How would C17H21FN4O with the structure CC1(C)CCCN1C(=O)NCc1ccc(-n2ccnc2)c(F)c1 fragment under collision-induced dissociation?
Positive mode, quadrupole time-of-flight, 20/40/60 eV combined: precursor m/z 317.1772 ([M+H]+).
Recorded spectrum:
148.056:68 156.069:21[C10H8N2+] 175.067:23[C10H8FN2+] 176.075:284[C10H9FN2+] 218.073:999[C11H9FN3O+] 317.178:439[C17H22FN4O+]
CCS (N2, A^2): 186.8
